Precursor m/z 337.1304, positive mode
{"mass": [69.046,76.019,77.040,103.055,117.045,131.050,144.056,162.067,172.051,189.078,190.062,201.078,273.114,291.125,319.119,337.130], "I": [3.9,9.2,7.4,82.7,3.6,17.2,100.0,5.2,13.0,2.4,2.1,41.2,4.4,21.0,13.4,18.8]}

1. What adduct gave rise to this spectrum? [M+H]+
2. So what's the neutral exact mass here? 336.1222
3. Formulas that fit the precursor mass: C18H16N4O3 (+2.6 ppm), C11H24F3N2O2PS (-5.0 ppm), C15H22F2O4S (+7.3 ppm), C9H19F3N4O6 (-7.6 ppm); 66 CHNOPSFCl formulas within 10 ppm
4. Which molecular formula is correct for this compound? C18H16N4O3
5. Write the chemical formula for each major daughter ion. 319.119 C18H15N4O2+; 291.125 C17H15N4O+; 201.078 C10H9N4O+; 172.051 C9H6N3O+; 144.056 C8H6N3+; 131.050 C9H7O+; 103.055 C8H7+; 76.019 C5H2N+
6. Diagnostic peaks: 77.040 = phenyl
7. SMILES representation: c1(C(=O)NCC(C(=O)O)c2ccccc2)cc(-n2cccn2)ccn1
8. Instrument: Bruker timsTOF Pro 2
9. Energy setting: 20/40/60 eV combined
10. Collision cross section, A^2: 178.9
